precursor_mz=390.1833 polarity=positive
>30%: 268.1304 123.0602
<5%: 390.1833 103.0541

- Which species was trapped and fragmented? [M+H]+
- Which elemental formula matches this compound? C21H20FN7
- What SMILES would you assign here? CC(Nc1cc(-c2cnn(C)c2)cc(Nc2cnccn2)n1)c1ccc(F)cc1
- Name: ilginatinib
- Instrument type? Orbitrap ID-X
- CE: NCE 30%
